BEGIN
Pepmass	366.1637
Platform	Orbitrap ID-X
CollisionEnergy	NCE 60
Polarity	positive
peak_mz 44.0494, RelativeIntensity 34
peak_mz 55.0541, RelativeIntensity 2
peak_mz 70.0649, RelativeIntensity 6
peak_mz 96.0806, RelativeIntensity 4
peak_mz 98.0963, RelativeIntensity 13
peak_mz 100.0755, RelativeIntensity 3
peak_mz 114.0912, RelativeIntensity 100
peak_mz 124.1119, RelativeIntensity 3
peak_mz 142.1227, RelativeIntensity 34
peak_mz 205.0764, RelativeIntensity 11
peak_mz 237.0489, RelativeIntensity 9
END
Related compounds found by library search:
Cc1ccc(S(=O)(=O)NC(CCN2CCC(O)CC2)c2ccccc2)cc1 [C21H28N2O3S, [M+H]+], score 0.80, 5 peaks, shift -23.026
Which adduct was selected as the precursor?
[M+H]+
Neutral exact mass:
365.1562
Give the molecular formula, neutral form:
C21H23N3OS
So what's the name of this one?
periciazine
What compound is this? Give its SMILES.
N#Cc1ccc2c(c1)N(CCCN1CCC(O)CC1)c1ccccc1S2
